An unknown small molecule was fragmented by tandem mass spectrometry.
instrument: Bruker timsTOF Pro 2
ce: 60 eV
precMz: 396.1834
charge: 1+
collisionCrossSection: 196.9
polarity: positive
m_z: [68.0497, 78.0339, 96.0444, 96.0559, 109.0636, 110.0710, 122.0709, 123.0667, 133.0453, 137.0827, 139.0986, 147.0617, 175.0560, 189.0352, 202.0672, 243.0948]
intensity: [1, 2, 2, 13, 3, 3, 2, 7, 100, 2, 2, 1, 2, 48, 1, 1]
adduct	[M+H]+
neutral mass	395.1758
precursor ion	C21H23FN5O2+
fragments	189.0352 C11H6FO2+; 133.0453 C9H6F+; 123.0667 C5H7N4+; 96.0559 C4H6N3+
formula	C21H22FN5O2
rdbe	13
groups	amide; tertiary amine; aniline nitrogen; benzene ring; pyrrolidine; furan; pyrimidine
smiles	CN(Cc1nccc(N)n1)C1CCN(C(=O)c2ccc(-c3ccc(F)cc3)o2)C1
